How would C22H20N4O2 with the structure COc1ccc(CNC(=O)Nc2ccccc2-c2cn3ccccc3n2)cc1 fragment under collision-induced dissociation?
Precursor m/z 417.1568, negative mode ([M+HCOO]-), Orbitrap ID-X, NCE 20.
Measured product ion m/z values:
Tall: 44.9977,208.0881
Medium: 371.1537
